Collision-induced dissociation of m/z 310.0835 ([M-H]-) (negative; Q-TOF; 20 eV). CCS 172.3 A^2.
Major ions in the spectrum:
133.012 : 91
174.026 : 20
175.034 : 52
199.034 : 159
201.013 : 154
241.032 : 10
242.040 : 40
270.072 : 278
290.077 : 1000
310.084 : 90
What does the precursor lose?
FH (hydrogen fluoride) to 290.077
Proposed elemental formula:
C14H15F2N3OS
Structural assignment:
CCN(CC(F)F)C(=O)Nc1ncc(-c2ccccc2)s1
Name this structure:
3-(2,2-difluoroethyl)-3-ethyl-1-(5-phenyl-1,3-thiazol-2-yl)urea
